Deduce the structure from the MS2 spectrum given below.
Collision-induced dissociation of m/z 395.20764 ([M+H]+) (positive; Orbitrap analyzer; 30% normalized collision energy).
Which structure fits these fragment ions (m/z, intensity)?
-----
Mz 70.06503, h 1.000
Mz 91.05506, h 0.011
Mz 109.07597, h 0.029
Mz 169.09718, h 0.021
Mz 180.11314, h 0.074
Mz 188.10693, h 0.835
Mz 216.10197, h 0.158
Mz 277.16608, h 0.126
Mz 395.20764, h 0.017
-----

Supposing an [M+H]+ ion, M works out to 395.20764 - 1.0073 = 394.2004 Da.
The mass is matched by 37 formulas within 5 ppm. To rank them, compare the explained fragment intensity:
C22H26N4O3 -0.3 ppm, 100%
C15H26N10OS -2.1 ppm, 100%
C16H27N8O2P +2.3 ppm, 100%
C19H27FN4O4 -3.2 ppm, 100%
Equal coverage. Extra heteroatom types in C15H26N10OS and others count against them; C22H26N4O3 stands (-0.3 ppm, RDBE 12).
Peak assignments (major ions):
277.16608 C14H21N4O2+, loss of C8H6O
216.10197 C13H14NO2+, loss of C9H13N3O
188.10693 C12H14NO+, loss of C10H13N3O2
180.11314 C9H14N3O+, loss of C13H13NO2
70.06503 C4H8N+, loss of C18H19N3O3; pyrrolinium (proline/pyrrolidine immonium)
Formula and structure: C22H26N4O3; O=C(CCNC(=O)C1CCCN1C(=O)Cc1ccccc1)NCc1cccnc1
